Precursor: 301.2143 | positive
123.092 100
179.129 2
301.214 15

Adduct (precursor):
[M+H]+
Possible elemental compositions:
C13H25FN6O (-1.2 ppm), C15H28F4O (-2.0 ppm), C16H24N6 (+2.6 ppm); 9 CHNOPSFCl formulas within 10 ppm
Formula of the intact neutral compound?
C16H24N6
Major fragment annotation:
123.092 C7H11N2+
Give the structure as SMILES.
Cc1nccc(N2CCN(Cc3c(C)nn(C)c3C)CC2)n1
Instrument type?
Bruker timsTOF Pro 2
CE:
20 eV
CCS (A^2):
181.9
